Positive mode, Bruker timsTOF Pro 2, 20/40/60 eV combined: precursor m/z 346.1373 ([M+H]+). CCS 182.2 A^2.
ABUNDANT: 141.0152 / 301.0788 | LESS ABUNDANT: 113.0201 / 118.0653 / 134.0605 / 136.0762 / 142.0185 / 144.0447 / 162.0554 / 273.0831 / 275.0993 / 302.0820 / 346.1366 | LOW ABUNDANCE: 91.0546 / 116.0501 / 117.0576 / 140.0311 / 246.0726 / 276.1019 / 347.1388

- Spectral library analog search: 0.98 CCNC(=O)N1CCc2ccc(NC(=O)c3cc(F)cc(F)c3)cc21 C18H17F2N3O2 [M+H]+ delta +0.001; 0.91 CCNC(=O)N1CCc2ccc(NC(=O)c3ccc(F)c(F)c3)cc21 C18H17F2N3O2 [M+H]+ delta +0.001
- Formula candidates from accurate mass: C18H17F2N3O2 (+3.3 ppm), C14H26Cl2FNO3 (+7.7 ppm), C10H19N9O3S (-9.1 ppm); 67 CHNOPSFCl formulas within 10 ppm
- Based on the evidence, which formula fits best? C18H17F2N3O2
- Key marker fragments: 91.0546 = benzyl/tropylium
- Substructures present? amide, urea, benzene ring, aryl fluoride
- Resolved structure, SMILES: CCNC(=O)N1CCc2ccc(NC(=O)c3cccc(F)c3F)cc21
